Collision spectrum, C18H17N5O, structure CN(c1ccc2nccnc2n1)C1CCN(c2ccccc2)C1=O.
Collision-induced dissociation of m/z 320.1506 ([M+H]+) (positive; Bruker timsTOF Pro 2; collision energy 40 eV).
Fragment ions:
| m/z | rel. int. |
|---|---|
| 77.0393 | 26 |
| 106.0658 | 565 |
| 132.0814 | 48 |
| 146.0717 | 425 |
| 159.0670 | 25 |
| 161.0828 | 64 |
| 183.0672 | 28 |
| 184.0746 | 45 |
| 185.0823 | 26 |
| 187.0986 | 999 |
| 199.0986 | 326 |
| 227.0934 | 32 |
